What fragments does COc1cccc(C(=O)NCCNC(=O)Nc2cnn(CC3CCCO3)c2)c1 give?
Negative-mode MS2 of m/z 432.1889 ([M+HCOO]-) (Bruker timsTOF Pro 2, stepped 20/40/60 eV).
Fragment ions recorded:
- 30-100%: 193.0985; 219.0778; 386.1837
- 5-30%: 107.0508
